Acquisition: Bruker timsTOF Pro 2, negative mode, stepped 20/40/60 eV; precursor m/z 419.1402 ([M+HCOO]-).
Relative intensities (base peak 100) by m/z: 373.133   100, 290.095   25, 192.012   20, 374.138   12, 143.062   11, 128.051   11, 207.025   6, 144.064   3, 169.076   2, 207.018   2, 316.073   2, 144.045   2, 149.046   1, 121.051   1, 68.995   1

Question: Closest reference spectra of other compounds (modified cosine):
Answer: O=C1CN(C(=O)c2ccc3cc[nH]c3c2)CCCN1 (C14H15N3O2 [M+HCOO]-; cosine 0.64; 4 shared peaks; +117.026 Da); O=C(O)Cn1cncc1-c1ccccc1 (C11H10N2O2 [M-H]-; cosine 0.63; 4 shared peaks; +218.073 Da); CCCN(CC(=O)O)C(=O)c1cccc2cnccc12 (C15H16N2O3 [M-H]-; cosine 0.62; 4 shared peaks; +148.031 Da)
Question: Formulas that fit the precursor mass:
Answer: C18H22N4O3S (+2.0 ppm), C16H19FN8S (-4.7 ppm), C11H19FN10O2S (+6.1 ppm), C16H27ClF3O2P (+8.2 ppm); 102 CHNOPSFCl formulas within 10 ppm
Question: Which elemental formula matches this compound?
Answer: C18H22N4O3S
Question: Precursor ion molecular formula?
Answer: C19H23N4O5S-
Question: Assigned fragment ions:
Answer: 373.133 C18H21N4O3S-, 192.012 C9H6NO2S-, 128.051 C9H6N-
Question: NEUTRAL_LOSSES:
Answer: CH2O2 (formic acid from the adduct) to 373.133
Question: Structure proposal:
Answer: O=C(CN1CCN(S(=O)(=O)c2cccc3cnccc23)CC1)NC1CC1
